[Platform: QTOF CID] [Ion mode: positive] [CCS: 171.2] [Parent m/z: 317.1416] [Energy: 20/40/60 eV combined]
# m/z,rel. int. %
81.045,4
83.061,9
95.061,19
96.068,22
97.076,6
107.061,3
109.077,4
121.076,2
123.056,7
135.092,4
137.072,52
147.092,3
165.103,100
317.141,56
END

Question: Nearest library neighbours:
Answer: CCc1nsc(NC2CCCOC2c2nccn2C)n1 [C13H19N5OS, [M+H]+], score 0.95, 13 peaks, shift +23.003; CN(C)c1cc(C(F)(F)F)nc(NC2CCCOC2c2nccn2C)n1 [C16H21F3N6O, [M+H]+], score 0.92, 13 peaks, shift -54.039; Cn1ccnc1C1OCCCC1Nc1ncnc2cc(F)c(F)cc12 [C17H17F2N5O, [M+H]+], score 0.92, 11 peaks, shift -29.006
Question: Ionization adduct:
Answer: [M+H]+
Question: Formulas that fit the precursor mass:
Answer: C13H26F2O2S2 (+0.3 ppm), C16H17FN4O2 (+2.4 ppm), C12H22F2O7 (+3.0 ppm), C11H18ClFN8 (+5.1 ppm), C13H27ClFO3P (-8.6 ppm); 47 CHNOPSFCl formulas within 10 ppm
Question: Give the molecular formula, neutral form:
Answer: C16H17FN4O2
Question: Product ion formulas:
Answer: 135.092 C8H11N2+; 123.056 C6H7N2O+; 109.077 C6H9N2+; 97.076 C5H9N2+; 96.068 C5H8N2+; 95.061 C5H7N2+; 83.061 C4H7N2+; 81.045 C4H5N2+
Question: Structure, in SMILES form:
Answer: Cn1ccnc1C1OCCCC1Nc1nc2cc(F)ccc2o1
